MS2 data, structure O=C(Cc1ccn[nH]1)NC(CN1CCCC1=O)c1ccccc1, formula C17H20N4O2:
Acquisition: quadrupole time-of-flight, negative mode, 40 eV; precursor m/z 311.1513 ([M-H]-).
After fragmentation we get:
{79.030, 5}
{81.046, 100}
{84.045, 54}
{107.025, 47}
{118.065, 2}
{123.056, 14}
{226.098, 13}
